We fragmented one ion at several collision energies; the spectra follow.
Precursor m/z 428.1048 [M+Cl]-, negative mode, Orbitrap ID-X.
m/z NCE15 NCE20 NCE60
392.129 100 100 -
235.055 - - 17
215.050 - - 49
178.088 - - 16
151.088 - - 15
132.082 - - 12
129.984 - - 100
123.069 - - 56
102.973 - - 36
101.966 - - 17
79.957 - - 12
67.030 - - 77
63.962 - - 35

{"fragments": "392.129 C18H22N3O5S-; 235.055 C11H11N2O2S-; 178.088 C10H12NO2-; 151.088 C8H11N2O-; 132.082 C9H10N-; 79.957 O3S-; 67.030 C3H3N2-; 63.962 O2S-", "formula": "C18H23N3O5S", "smiles": "CN(c1cccc(CCC(=O)O)c1)S(=O)(=O)c1cnn(C2CCOCC2)c1"}
